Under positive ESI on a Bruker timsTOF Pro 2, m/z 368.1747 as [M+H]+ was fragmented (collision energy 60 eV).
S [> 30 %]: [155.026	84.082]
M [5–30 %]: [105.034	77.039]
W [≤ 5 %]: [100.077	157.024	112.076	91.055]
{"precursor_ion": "C18H27ClN3O3+", "fragments": "155.026 C8H8ClO+, 105.034 C7H5O+, 100.077 C5H10NO+, 84.082 C5H10N+, 77.039 C6H5+", "formula": "C18H26ClN3O3", "smiles": "COc1ccc(CNC(=O)N2CCCC2CN2CCOCC2)cc1Cl"}
